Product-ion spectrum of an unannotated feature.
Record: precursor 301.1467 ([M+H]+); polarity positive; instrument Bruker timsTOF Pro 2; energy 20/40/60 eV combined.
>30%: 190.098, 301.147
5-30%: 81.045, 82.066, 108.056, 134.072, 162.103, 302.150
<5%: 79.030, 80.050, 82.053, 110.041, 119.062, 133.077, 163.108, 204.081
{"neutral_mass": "300.1386", "precursor_ion": "C16H18FN4O+", "fragments": "190.098 C10H12N3O+; 162.103 C9H12N3+; 82.066 C5H8N+", "formula": "C16H17FN4O", "rdbe": "10", "groups": "amide, aniline nitrogen, benzene ring, piperidine, aryl fluoride", "smiles": "O=C(Nc1cccc(F)c1)C1CCN(c2cnccn2)CC1"}
